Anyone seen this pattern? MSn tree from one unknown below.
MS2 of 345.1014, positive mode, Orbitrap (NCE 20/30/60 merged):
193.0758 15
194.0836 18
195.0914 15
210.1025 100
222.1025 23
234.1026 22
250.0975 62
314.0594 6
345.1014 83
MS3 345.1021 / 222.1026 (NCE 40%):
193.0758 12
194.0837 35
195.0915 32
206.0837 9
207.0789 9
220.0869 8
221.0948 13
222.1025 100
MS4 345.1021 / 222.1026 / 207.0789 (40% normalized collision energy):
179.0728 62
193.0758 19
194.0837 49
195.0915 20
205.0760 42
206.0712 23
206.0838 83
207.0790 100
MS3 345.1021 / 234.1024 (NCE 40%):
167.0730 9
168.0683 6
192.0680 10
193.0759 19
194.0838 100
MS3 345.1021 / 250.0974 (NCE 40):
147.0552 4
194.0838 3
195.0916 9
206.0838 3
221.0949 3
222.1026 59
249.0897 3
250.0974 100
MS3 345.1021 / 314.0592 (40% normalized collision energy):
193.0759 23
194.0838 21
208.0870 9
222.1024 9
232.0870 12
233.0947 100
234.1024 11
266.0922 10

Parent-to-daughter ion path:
C16H17N4O3S+, minus C2H5NO3S gives C14H12N3+, minus CH3 gives C13H9N3+
C16H17N4O3S+, minus CH5NO3S gives C15H12N3+
C16H17N4O3S+, minus CH5NO2S gives C15H12N3O+
C16H17N4O3S+, minus CH5N gives C15H12N3O3S+
Adduct: [M+H]+
Formula: C16H16N4O3S
Smiles: CNS(=O)(=O)CC(=O)Nc1ccc(-n2ncc3ccccc32)cc1
